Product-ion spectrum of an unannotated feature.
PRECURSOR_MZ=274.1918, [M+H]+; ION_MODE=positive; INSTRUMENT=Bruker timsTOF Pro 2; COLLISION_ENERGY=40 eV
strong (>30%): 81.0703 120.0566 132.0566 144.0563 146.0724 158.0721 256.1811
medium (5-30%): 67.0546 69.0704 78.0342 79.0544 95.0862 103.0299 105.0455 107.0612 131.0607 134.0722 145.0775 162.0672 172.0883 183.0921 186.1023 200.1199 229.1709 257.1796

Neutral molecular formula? C16H23N3O
Give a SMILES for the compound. CC(C)(C)C1CCC(CO)N(c2ncccc2C#N)C1
